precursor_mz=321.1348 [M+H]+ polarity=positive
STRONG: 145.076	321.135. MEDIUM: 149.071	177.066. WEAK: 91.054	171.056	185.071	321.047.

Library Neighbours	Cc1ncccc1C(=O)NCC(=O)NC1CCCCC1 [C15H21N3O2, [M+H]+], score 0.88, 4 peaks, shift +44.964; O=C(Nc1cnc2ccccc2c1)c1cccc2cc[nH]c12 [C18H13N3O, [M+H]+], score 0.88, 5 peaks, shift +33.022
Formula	C18H16N4O2
Precursor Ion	C18H17N4O2+
Fragments	177.066 C9H9N2O2+; 149.071 C8H9N2O+; 145.076 C9H9N2+
Rdbe	13
Groups	amide; benzene ring; pyridine
Smiles	O=C(Cn1nc(C2CC2)ccc1=O)Nc1cccc2ncccc12
Instrument	Orbitrap ID-X
Collision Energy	20% (normalized)
